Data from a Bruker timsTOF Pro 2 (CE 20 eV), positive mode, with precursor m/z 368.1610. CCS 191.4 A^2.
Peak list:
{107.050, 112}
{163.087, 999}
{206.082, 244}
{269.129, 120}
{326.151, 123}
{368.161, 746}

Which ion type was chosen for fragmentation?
[M+H]+
Suggest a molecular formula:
C20H21N3O4
Q: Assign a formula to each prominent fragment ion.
326.151 C18H20N3O3+; 206.082 C11H12NO3+; 163.087 C9H11N2O+
Putative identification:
1-(4-acetamidophenyl)-N-[(3-hydroxyphenyl)methyl]-5-oxopyrrolidine-3-carboxamide
Annotation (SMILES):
CC(=O)Nc1ccc(N2CC(C(=O)NCc3cccc(O)c3)CC2=O)cc1
